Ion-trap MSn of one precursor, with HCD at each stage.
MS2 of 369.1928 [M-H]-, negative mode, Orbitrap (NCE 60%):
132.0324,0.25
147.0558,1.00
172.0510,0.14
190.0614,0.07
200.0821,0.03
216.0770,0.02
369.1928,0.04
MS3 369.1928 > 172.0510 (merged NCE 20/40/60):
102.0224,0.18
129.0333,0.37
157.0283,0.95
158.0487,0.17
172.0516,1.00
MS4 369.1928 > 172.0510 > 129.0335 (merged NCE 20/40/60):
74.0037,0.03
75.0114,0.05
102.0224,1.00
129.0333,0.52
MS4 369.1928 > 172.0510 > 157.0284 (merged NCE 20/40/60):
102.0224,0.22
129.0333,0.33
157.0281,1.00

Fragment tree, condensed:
C20H25N4O3- -(C11H19NO2)-> C9H6N3O- -(C2H3O)-> C7H3N3-
C20H25N4O3- -(C11H19NO2)-> C9H6N3O- -(CH3)-> C8H3N3O-
formula	C20H26N4O3
smiles	C1CCC(C(=O)N2CCC(NC(=O)c3ccc4[nH]c(=O)n(C)c4c3)C2)CC1
